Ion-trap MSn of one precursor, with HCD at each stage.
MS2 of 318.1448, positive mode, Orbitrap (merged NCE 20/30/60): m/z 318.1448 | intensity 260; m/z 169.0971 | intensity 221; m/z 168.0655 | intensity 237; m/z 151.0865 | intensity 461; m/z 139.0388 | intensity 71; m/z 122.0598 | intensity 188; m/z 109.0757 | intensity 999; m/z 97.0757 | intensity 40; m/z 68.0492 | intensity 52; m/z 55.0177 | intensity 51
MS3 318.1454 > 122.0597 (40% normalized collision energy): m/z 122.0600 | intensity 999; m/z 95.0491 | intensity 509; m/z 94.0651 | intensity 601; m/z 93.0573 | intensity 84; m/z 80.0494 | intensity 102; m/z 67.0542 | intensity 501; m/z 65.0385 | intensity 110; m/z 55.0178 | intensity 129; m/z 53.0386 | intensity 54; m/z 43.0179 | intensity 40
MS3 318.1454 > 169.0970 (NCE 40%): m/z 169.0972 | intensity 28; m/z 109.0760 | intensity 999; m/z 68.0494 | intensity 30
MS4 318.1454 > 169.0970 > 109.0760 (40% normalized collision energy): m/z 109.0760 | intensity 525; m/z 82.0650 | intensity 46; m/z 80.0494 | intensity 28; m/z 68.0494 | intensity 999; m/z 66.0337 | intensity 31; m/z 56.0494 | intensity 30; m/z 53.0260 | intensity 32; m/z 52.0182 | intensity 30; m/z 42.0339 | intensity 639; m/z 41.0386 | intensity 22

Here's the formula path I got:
C16H20N3O4+ -(C9H12N2O3)-> C7H8NO+
Ionized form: [M+H]+
Elemental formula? C16H19N3O4
Best-matching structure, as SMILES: Cc1nn(C)cc1CCC(=O)N1CCc2occc2C1C(=O)O
